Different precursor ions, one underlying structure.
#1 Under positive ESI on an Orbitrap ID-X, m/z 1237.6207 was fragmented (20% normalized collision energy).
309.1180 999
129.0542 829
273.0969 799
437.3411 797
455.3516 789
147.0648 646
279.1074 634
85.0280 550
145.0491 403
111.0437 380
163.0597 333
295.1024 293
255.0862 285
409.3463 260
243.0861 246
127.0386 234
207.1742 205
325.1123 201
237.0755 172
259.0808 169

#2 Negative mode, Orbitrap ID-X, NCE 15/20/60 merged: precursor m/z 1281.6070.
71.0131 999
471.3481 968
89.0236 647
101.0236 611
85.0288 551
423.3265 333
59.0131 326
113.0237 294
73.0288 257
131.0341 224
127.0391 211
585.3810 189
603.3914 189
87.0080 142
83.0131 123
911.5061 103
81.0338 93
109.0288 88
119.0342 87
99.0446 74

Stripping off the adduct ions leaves 1236.6134 from 1237.6207 as [M+H]+, 1236.6088 from 1281.6070 as [M+HCOO]-.
So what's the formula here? C59H96O27. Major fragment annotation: from the [M+H]+ precursor, 309.1180 C12H21O9+; 279.1074 C11H19O8+; 273.0969 C12H17O7+; 147.0648 C6H11O4+; 129.0542 C6H9O3+. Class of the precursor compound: Lipids and lipid-like molecules / Prenol lipids. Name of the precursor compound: Macranthoidin A. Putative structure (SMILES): CC1OC(OC2C(OC3CCC4(C)C(CCC5(C)C4CC=C4C6CC(C)(C)CCC6(C(=O)OC6OC(COC7OC(CO)C(O)C(O)C7O)C(O)C(O)C6O)CCC45C)C3(C)CO)OCC(O)C2O)C(O)C(OC2OC(CO)C(O)C(O)C2O)C1O.
